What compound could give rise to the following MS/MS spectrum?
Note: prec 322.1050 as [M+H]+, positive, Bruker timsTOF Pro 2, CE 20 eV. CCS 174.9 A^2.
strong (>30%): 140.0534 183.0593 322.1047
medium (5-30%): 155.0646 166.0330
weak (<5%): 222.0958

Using [M+H]+, the arithmetic 322.1050 - 1.0073 gives 321.0977 Da for M.
Q: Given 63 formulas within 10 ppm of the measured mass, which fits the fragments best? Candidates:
C9H17Cl2N9 -2.1 ppm, 100%
C15H19N3OS2 +2.4 ppm, 100%
C14H15N3O6 +5.1 ppm, 100%
Equally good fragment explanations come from C15H19N3OS2 and C9H17Cl2N9. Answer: C15H19N3OS2, with +2.4 ppm error and RDBE 8.
My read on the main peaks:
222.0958 C12H16NOS+, loss of C3H4N2S
183.0593 C8H11N2OS+, loss of C7H9NS
166.0330 C8H8NOS+, loss of C7H12N2S
155.0646 C7H11N2S+, loss of C8H9NOS
140.0534 C7H10NS+, loss of C8H10N2OS
The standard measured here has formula C15H19N3OS2 and structure CC(C)C(Sc1ncc[nH]1)C(=O)N1CCc2sccc2C1.
Heads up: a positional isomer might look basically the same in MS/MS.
